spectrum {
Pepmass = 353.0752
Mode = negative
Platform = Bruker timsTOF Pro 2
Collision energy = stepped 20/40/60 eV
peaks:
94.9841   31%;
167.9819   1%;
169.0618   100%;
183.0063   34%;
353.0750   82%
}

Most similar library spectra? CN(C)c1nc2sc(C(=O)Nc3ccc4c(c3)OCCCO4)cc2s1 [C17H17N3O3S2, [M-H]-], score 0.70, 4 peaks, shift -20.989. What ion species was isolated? [M-H]-. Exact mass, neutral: 354.0820. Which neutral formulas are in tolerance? C14H18N4O3S2 (+1.3 ppm), C13H20ClFN2O4S (+2.4 ppm), C12H15N6O5P (-4.7 ppm); 130 CHNOPSFCl formulas within 10 ppm. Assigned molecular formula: C14H18N4O3S2. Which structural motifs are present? amide; thiophene; thiazole. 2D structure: CN(C)c1nc2sc(C(=O)NC3(C(N)=O)CCOCC3)cc2s1.
